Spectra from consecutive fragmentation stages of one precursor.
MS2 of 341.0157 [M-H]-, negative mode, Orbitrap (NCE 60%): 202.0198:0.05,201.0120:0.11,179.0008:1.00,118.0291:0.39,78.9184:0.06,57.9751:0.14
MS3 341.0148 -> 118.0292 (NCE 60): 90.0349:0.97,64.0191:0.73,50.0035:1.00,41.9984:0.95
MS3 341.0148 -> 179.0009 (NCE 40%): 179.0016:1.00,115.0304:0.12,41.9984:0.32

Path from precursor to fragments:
C17H10ClN2O2S- -(C10H6ClNOS)-> C7H4NO-
Formula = C17H11ClN2O2S
Smiles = O=C(Nc1nc2c(s1)COc1ccccc1-2)c1ccccc1Cl
